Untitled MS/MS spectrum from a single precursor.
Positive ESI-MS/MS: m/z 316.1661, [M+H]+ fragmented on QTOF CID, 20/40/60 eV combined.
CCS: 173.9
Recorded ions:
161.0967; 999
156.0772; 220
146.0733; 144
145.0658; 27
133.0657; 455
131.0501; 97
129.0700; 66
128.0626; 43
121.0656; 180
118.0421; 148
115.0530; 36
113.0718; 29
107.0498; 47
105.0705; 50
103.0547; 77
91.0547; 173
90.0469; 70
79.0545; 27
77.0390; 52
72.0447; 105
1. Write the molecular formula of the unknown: C17H21N3O3
2. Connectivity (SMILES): COc1cccc(C2(NC(=O)Nc3c(C)noc3C)CCC2)c1
